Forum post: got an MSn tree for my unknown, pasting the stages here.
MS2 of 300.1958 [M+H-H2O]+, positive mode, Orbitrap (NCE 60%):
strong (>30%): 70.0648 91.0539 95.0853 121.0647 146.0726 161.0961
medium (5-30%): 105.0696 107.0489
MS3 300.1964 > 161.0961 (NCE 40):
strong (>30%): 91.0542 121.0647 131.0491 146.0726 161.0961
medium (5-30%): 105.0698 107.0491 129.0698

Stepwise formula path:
C19H26NO2+ -(C8H13NO)-> C11H13O+
FORMULA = C19H27NO3
SMILES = COc1ccccc1C1CCCN1C(=O)CC1(O)CCCCC1
